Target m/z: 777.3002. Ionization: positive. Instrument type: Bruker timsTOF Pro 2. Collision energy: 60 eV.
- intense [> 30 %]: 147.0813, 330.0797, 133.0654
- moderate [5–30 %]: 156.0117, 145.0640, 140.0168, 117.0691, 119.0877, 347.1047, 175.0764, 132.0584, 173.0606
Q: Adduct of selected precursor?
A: [2M+H]+
Q: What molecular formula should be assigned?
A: C20H24N2O4S
Q: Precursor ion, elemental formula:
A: C40H49N4O8S2+
Q: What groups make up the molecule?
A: amide, sulfonamide, benzene ring
Q: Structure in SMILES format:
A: CC(C)NS(=O)(=O)c1ccc(NC(=O)COc2ccc3c(c2)CCC3)cc1
